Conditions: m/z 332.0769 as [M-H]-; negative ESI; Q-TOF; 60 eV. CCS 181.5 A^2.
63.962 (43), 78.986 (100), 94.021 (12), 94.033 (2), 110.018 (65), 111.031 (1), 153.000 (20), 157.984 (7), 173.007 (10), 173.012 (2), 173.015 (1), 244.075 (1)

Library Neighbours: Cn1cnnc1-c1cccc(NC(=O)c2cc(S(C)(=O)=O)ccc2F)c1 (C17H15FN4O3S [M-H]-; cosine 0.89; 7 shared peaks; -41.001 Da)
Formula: C17H16FNO3S
Fragments: 173.007 C7H6FO2S-; 157.984 C6H3FO2S-; 94.021 C6H3F-; 78.986 CH3O2S-; 63.962 O2S-
Rdbe: 10
Smiles: CS(=O)(=O)c1ccc(F)c(C(=O)NCC2Cc3ccccc32)c1
